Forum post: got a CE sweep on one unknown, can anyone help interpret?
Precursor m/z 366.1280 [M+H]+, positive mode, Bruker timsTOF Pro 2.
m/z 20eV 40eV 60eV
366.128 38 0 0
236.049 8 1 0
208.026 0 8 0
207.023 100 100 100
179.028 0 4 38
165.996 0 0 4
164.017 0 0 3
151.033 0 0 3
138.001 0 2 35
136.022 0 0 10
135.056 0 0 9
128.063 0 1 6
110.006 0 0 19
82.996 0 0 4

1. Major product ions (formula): 179.028 C8H7N2OS+
2. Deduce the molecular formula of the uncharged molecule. C20H19N3O2S
3. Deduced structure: Cc1nc2sc(C(=O)N3CC=C(c4ccccc4)CC3)c(C)c2c(=O)[nH]1
4. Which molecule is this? 2,5-dimethyl-6-(4-phenyl-1,2,3,6-tetrahydropyridine-1-carbonyl)-3H,4H-thieno[2,3-d]pyrimidin-4-one
